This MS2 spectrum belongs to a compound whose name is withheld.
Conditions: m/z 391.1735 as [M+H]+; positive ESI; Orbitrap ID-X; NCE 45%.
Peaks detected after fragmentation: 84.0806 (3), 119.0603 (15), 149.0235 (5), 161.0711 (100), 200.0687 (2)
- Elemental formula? C20H21F3N4O
- Tentative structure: C1CN(CCn2c(=O)[nH]c3ccccc32)CCN1c1cccc(C(F)(F)F)c1
- Name: Flibanserin
